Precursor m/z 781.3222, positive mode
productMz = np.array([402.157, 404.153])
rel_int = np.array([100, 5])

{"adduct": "[2M+Na]+", "formula": "C19H26ClN3O3", "instrument": "Bruker timsTOF Pro 2", "collision_energy": "20/40/60 eV combined", "ccs": "272.0"}
